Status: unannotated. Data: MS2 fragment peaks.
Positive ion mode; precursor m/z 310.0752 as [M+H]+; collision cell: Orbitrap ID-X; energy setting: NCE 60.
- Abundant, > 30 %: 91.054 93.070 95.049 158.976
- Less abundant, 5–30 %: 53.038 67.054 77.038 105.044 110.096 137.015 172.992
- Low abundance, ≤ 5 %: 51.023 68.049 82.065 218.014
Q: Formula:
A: C16H17Cl2NO
Q: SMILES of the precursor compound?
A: O=C(CCc1ccc(Cl)cc1Cl)N1C2C=CCC1CC2
